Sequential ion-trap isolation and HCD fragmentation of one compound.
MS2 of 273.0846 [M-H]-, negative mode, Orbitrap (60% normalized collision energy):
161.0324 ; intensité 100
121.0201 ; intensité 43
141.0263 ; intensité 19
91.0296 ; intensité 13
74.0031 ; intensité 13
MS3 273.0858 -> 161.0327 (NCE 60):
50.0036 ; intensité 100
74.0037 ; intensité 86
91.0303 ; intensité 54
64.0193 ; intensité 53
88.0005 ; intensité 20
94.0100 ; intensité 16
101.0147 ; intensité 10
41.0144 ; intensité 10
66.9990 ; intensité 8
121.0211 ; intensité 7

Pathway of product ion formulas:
C12H12F3N2O2- -(C6H8O2)-> C6H4F3N2-
Formula	C12H13F3N2O2
Smiles	CC1CN(c2ncccc2C(F)(F)F)CC1C(=O)O
